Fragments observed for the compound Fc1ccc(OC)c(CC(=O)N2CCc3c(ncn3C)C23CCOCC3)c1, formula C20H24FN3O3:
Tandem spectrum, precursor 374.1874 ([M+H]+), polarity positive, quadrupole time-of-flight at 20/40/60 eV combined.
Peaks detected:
strong (>30%): 161.108 344.178 374.189
medium (5-30%): 133.077 139.056 147.092 173.108 356.178
Collision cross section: 186.1
